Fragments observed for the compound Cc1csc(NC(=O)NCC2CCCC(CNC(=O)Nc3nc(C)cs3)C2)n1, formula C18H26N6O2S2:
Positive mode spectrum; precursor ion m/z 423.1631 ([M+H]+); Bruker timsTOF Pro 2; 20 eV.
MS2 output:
(115.0333, 2)(C4H7N2S+) (126.1280, 5)(C8H16N+) (141.0122, 11)(C5H5N2OS+) (143.1545, 100)(C8H19N2+) (283.1591, 67)(C13H23N4OS+) (285.1571, 6)
(309.1381, 3)(C14H21N4O2S+)
